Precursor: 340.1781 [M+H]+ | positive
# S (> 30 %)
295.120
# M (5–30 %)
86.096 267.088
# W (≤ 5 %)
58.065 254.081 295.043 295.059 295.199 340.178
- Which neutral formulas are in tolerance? C12H27Cl2N7 (+1.0 ppm), C16H26N3O3P (-1.0 ppm), C18H21N5O2 (+3.8 ppm), C14H26FNO7 (+4.4 ppm), C14H27ClFN3O3 (-4.9 ppm); 16 CHNOPSFCl formulas within 5 ppm
- MolecularFormula: C18H21N5O2
- Precursor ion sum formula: C18H22N5O2+
- Which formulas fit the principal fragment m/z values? 295.120 C16H15N4O2+, 267.088 C14H11N4O2+, 86.096 C5H12N+
- What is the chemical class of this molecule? Pyrazolo1,5-apyrimidines
- Substructure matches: tertiary amine, benzene ring, pyrazole, pyrimidine
- Molecular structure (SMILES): CN(C)CCCNc1ccn2ncc(-c3ccc4c(c3)OCO4)c2n1
- Name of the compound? RET-IN-3
- Which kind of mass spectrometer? Orbitrap ID-X
- CE: NCE 30
